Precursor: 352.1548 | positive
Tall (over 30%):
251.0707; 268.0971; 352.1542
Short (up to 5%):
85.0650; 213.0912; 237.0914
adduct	[M+H]+
candidate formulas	C21H21NO4 (+1.3 ppm), C9H21F4N7OS (+3.1 ppm), C10H21N7O7 (-7.8 ppm), C18H25NO4S (-8.3 ppm), C8H21ClF3N9O (-9.8 ppm); 58 CHNOPSFCl formulas within 10 ppm
formula	C21H21NO4
groups	amide; methoxy; benzene ring; furan
smiles	COc1ccccc1-c1cccc2cc(C(=O)NC3CCOCC3)oc12
instrument	Bruker timsTOF Pro 2
collision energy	20 eV
ccs	186.4
